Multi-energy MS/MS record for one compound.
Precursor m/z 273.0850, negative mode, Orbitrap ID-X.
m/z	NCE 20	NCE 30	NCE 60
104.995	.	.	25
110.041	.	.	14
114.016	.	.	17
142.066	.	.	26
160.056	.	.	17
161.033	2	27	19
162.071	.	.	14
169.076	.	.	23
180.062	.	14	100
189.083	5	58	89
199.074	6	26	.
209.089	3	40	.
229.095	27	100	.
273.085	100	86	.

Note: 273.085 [C12H12F3N2O2-] is the top peak at low CE, replaced by 180.062 [C10H8F2N-] once the energy is high.
Adduct: [M-H]-
Fragments: 229.095 C11H12F3N2-, 209.089 C11H11F2N2-, 189.083 C11H10FN2-, 180.062 C10H8F2N-, 169.076 C11H9N2-, 161.033 C6H4F3N2-, 142.066 C10H8N-, 110.041 C6H5FN-
Formula: C12H13F3N2O2
Smiles: O=C(O)C1CCN(c2ccc(C(F)(F)F)cn2)CC1
